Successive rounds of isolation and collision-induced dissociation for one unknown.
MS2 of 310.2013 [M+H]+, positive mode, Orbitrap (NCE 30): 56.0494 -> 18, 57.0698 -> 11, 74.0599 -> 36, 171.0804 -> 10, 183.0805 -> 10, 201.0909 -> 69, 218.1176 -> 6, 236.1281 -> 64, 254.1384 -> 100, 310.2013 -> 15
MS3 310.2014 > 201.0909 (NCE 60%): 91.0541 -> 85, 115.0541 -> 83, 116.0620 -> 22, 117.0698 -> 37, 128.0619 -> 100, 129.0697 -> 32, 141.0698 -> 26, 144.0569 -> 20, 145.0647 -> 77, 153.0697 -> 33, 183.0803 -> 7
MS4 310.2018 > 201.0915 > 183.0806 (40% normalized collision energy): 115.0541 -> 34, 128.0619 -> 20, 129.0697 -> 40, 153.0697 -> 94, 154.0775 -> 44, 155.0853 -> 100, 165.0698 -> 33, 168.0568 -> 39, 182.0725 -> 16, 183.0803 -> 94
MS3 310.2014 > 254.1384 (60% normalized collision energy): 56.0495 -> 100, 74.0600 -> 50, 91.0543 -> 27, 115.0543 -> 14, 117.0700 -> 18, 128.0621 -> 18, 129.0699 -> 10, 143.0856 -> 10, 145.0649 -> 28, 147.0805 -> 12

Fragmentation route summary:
C17H28NO4+ -(C4H15NO2)-> C13H13O2+ -(H2O)-> C13H11O+
C17H28NO4+ -(C4H8)-> C13H20NO4+
1. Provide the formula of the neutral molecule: C17H27NO4
2. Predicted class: Benzenoids / Tetralins
3. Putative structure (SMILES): CC(C)(C)NCC(O)COc1cccc2c1CC(O)C(O)C2
4. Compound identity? nadolol
